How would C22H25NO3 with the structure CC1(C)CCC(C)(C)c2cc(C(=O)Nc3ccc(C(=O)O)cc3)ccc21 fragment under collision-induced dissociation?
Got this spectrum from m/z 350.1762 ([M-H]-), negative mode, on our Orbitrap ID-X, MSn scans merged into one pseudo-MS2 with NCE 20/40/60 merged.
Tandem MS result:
msms = {92.0501: 3, 118.0294: 3, 276.1382: 14, 290.1537: 21, 306.1849: 18, 320.1276: 10, 334.1431: 13, 350.1743: 100}
